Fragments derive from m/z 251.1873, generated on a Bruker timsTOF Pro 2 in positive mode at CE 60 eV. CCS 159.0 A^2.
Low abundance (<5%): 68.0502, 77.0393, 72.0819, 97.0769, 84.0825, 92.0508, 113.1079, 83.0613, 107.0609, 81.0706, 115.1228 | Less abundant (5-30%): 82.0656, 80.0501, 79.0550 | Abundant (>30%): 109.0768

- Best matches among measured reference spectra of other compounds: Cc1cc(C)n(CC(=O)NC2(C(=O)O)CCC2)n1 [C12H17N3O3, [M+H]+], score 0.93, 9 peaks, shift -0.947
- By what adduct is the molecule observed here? [M+H]+
- Formulas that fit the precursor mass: C10H23FN4O2 (-1.9 ppm), C13H22N4O (+2.6 ppm), C11H27N2O2P (-4.0 ppm), C12H27ClN2O (-4.7 ppm), C12H26O5 (+8.0 ppm)
- Best-fit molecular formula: C13H22N4O
- Assign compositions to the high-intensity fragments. 109.0768 C6H9N2+; 82.0656 C5H8N+; 80.0501 C5H6N+
- Enter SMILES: CCN1CCN(C(=O)Cn2nc(C)cc2C)CC1
